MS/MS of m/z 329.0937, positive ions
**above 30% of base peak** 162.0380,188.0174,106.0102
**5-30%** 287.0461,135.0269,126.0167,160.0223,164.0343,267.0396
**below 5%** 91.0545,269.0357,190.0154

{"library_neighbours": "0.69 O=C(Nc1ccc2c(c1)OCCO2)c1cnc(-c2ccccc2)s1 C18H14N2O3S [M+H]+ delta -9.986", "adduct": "[M+H]+", "candidate_formulas": "C15H15F3N2OS (+2.1 ppm), C14H20ClF3OS (-3.4 ppm), C10H10F2N8O3 (+6.2 ppm); 80 CHNOPSFCl formulas within 10 ppm", "formula": "C15H15F3N2OS", "fragments": "287.0461 C12H10F3N2OS+; 269.0357 C12H8F3N2S+; 267.0396 C12H9F2N2OS+; 188.0174 C10H6NOS+; 126.0167 C3H3F3NO+; 106.0102 C3H2F2NO+", "smiles": "CC(C)N(CC(F)(F)F)C(=O)c1ccc(-c2cscn2)cc1", "instrument": "Bruker timsTOF Pro 2", "collision_energy": "40 eV", "ccs": "171.3"}
